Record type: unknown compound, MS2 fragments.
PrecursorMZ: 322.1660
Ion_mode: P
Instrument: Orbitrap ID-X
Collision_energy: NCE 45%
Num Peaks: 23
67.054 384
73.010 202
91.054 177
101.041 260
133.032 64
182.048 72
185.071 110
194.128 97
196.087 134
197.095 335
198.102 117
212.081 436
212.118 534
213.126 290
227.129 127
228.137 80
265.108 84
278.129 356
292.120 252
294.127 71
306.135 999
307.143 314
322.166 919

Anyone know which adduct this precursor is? [M+H]+
What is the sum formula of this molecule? C18H19N5O
Functional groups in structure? aniline nitrogen, benzene ring, pyrimidine
Putative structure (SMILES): Cc1ccc(Oc2ccc(Nc3cc(C(C)C)ncn3)cc2)nn1
